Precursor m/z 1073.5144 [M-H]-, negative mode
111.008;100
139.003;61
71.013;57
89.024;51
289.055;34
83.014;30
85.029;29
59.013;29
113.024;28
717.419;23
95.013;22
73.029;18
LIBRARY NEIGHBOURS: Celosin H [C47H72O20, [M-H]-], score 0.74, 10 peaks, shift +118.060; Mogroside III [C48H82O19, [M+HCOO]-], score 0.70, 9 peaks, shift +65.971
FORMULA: C52H82O23
PRECURSOR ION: C52H81O23-
FRAGMENTS: 111.008 C5H3O3-, 89.024 C3H5O3-, 85.029 C4H5O2-, 83.014 C4H3O2-, 71.013 C3H3O2-
SMILES: CC1(C)CCC2(C(=O)OC3OC(CO)C(O)C(O)C3O)C(O)CC3(C)C(=CCC4C5(C)CCC(OC6OC(C(=O)O)C(OC7OCC(O)C(O)C7O)C(OC7OCC(O)(CO)C7O)C6O)C(C)(C)C5CCC43C)C2C1
INSTRUMENT: Orbitrap ID-X
COLLISION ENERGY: merged NCE 20/30/60
